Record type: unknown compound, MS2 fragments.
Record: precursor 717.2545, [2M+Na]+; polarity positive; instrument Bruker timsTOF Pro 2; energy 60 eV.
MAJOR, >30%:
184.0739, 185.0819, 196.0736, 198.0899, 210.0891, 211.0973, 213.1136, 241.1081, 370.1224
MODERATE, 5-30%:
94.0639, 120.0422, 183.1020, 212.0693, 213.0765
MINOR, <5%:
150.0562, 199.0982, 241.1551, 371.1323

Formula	C19H19F2NO3
Smiles	O=C(NC1CCOCC1)C(Oc1ccc(F)c(F)c1)c1ccccc1
